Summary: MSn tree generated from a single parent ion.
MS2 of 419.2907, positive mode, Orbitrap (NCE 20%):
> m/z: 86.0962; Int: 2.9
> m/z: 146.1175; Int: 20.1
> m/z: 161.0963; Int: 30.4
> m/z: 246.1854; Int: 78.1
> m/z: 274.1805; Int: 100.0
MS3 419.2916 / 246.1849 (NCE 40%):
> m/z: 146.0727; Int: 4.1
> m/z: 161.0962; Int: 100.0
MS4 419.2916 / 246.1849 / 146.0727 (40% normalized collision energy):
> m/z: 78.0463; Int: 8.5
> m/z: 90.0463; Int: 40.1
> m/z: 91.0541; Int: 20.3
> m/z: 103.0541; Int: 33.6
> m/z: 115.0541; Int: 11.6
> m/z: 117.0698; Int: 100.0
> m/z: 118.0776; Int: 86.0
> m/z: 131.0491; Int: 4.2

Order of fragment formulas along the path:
C24H39N2O4+, minus C8H15NO3 gives C16H24NO+, minus C6H14N gives C10H10O+
- Precursor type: [M+H]+
- Provide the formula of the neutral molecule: C24H38N2O4
- Write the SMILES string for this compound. O=C(NC(CC(C)C)C(=O)NC(CC(C)C)C(=O)OC)c1ccc(C(C)(C)C)cc1
